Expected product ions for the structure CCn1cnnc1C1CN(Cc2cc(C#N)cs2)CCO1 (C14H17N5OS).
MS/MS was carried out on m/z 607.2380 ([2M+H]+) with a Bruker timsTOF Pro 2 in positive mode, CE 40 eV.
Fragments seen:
[74.048,46]; [147.065,198]; [221.085,243]; [281.050,122]; [304.122,999]
CCS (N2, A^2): 230.0
